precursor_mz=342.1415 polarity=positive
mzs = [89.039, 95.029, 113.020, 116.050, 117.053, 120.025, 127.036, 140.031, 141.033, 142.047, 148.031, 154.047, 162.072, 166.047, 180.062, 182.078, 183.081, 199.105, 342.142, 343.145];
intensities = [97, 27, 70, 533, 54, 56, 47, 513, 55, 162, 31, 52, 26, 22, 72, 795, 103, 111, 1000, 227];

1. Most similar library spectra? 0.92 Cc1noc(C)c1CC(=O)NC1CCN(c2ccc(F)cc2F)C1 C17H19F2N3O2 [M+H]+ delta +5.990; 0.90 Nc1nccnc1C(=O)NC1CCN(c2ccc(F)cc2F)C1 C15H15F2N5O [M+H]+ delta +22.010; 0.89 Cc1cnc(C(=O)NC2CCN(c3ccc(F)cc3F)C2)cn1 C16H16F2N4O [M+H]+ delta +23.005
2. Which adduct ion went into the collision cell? [M+H]+
3. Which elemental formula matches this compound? C19H17F2N3O
4. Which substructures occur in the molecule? amide, aniline nitrogen, nitrile, benzene ring, pyrrolidine, aryl fluoride
5. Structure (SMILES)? N#Cc1ccc(CC(=O)NC2CCN(c3ccc(F)cc3F)C2)cc1
6. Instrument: Bruker timsTOF Pro 2
7. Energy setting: 20/40/60 eV combined
8. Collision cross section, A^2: 185.0
